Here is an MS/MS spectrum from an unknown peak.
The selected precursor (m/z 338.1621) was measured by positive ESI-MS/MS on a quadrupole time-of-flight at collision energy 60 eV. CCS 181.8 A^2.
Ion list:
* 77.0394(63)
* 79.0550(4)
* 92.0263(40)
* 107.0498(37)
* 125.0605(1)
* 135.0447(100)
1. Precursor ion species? [M+H]+
2. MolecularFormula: C18H19N5O2
3. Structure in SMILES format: COc1ccc(C(=O)Nc2ccccc2-c2nnnn2C(C)C)cc1
